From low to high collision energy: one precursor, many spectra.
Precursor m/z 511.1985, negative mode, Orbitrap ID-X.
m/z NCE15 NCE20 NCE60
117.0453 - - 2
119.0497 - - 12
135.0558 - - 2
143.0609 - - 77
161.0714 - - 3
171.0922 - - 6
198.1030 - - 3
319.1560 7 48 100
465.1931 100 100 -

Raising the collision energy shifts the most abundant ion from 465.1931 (C28H25N4O3-) to 319.1560 (C19H19N4O-).
adduct	[M+HCOO]-
fragments	465.1931 C28H25N4O3-; 319.1560 C19H19N4O-; 143.0609 C9H7N2-; 119.0497 C8H7O-
formula	C28H26N4O3
smiles	O=C(Nc1cccc(C(=O)N2CCC(c3c[nH]c4ncccc34)CC2)c1)C1Cc2ccccc2O1
